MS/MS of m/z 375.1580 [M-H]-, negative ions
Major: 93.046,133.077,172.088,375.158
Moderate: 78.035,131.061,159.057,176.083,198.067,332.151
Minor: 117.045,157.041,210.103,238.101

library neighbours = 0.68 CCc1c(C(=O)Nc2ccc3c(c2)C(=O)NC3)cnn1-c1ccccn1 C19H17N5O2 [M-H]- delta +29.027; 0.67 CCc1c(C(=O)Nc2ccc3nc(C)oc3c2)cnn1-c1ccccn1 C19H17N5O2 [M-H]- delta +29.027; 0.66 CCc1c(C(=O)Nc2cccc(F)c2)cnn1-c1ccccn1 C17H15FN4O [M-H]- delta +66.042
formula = C20H20N6O2
groups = amide, urea, benzene ring, pyridine, pyrazole
smiles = CCc1c(C(=O)Nc2ccc3c(c2)N(C(N)=O)CC3)cnn1-c1ccccn1
instrument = Bruker timsTOF Pro 2
collision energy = 20/40/60 eV combined
ccs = 199.2
